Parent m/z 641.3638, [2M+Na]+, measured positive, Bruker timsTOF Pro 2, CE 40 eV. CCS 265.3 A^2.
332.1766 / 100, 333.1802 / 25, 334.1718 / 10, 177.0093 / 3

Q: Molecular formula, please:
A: C16H27N3OS
Q: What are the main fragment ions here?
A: 332.1766 C16H27N3NaOS+
Q: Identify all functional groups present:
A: urea, piperidine, thiazole
Q: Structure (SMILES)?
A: CC(C)CC1(C)CCN(C(=O)NC(C)c2nccs2)CC1
